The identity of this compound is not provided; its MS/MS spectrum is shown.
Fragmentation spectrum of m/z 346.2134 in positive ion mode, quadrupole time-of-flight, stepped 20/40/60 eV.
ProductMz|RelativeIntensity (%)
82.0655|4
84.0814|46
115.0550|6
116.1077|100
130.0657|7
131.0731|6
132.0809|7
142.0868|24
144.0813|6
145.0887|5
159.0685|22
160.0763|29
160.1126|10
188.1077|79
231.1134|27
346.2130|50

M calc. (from [M+H]+): 346.2134 - 1.0073 = 345.2061 Da
Formula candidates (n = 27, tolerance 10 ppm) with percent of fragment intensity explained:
C10H29FN7O3P +2.2 ppm, 73%
C19H27N3O3 +2.6 ppm, 100%
C9H25F2N9O3 +3.7 ppm, 78%
C24H27NO -9.1 ppm, 87%
Second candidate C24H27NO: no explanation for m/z 231.1134. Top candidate C19H27N3O3: C13H15N2O2+.
Preferred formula C19H27N3O3 -- +2.6 ppm, RDBE 8, strongest fragment support.
How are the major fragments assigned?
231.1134 C13H15N2O2+, loss of C6H13NO
188.1077 C12H14NO+, loss of C7H14N2O2
160.0763 C10H10NO+, loss of C9H18N2O2
159.0685 C10H9NO+, loss of C9H19N2O2
142.0868 C7H12NO2+, loss of C12H16N2O
116.1077 C6H14NO+, loss of C13H14N2O2
84.0814 C5H10N+, loss of C14H18N2O3; tetrahydropyridinium (piperidine type)
The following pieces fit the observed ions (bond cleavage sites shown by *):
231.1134 *C(=O)NCCc1c[nH]c2cccc(OCC)c12
188.1077 *CCc1c[nH]c2cccc(OCC)c12
160.0763 *c1c[nH]c2cccc(OCC)c12
159.0685 *c1c[nH]c2cccc(OCC)c12
Spectrum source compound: CCOc1cccc2[nH]cc(CCNC(=O)N3CCCC(OC)C3)c12, C19H27N3O3.
